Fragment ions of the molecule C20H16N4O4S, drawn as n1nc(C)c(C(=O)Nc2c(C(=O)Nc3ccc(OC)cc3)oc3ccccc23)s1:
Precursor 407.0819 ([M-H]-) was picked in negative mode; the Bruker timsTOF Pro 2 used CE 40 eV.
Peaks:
big peaks (>30%): [70.997, 102.035, 158.025, 230.029, 289.063, 304.086]
mid-size peaks (5-30%): [156.032, 170.061, 202.033, 213.068, 261.068, 288.054, 292.050, 303.078, 307.074]
small peaks (<5%): [143.050]
CCS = 197.9
